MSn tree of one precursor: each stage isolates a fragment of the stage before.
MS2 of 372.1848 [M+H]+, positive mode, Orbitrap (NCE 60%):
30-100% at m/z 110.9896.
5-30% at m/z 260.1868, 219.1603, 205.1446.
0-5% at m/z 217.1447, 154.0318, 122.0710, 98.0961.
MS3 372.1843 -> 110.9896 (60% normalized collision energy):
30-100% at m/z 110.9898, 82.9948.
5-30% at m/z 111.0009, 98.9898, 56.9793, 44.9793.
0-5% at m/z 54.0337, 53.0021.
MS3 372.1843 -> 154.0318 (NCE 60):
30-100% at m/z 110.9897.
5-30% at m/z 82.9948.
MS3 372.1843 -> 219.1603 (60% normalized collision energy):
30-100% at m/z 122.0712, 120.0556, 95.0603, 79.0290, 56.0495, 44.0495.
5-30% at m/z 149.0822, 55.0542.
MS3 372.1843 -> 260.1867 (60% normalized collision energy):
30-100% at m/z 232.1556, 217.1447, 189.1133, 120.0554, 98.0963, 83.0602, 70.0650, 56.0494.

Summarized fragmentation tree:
C19H26N5OS+ -(C14H23N5)-> C5H3OS+
C19H26N5OS+ -(C12H18N4)-> C7H8NOS+
C19H26N5OS+ -(C7H7NOS)-> C12H19N4+
C19H26N5OS+ -(C5H4OS)-> C14H22N5+
formula: C19H25N5OS
smiles: CC1CCN(c2ccc(N3CCN(C(=O)c4cccs4)CC3)nn2)CC1
